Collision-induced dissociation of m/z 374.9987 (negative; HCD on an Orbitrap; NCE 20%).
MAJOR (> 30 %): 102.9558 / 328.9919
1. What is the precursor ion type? [M+HCOO]-
2. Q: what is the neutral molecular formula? C15H11BrN2O2
3. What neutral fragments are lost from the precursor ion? CH2O2 (formic acid from the adduct) to 328.9919
4. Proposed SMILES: O=C1Cc2cc(NC(=O)c3ccc(Br)cc3)ccc2N1
